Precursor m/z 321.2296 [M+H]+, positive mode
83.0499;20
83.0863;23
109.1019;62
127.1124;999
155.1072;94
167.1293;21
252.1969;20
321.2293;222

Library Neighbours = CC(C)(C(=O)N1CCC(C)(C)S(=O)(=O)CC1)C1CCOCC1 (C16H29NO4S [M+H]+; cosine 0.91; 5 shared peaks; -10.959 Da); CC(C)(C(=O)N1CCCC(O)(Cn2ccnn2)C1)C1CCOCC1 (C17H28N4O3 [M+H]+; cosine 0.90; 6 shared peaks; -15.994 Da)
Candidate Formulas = C15H33N2O3P (-1.7 ppm), C16H33ClN2O2 (-2.3 ppm), C17H28N4O2 (+3.4 ppm), C12H29ClN8 (+6.1 ppm), C16H32O6 (+7.6 ppm); 12 CHNOPSFCl formulas within 10 ppm
Formula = C17H28N4O2
Smiles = c1ncn(CC2CCCN(C(=O)C(C)(C)C3CCOCC3)C2)n1
Instrument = Bruker timsTOF Pro 2
Collision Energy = 20 eV
